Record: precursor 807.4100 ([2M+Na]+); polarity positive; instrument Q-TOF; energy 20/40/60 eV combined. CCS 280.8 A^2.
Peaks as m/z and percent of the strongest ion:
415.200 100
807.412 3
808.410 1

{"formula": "C24H28N2O3", "precursor_ion": "C48H56N4NaO6+", "fragments": "415.200 C24H28N2NaO3+"}
